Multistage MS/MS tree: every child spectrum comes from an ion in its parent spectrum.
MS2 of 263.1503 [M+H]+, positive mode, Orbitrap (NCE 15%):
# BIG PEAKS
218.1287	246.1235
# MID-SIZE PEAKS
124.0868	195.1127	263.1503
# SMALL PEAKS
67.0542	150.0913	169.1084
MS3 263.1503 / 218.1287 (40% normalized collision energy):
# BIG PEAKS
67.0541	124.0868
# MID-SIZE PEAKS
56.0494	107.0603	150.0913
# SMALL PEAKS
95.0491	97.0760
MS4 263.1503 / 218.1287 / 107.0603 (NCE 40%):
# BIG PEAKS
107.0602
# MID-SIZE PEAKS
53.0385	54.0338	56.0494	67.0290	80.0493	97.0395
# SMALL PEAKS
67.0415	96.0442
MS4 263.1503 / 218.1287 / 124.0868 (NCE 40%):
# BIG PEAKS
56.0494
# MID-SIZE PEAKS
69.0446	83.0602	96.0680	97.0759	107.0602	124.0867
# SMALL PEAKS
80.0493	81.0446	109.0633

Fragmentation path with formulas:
C13H19N4O2+, minus CH3NO gives C12H16N3O+, minus C6H9NO gives C6H7N2+
C13H19N4O2+, minus CH3NO gives C12H16N3O+, minus C6H6O gives C6H10N3+
formula	C13H18N4O2
smiles	CC(Cn1cccn1)(NC(=O)C1CC=CC1)C(N)=O
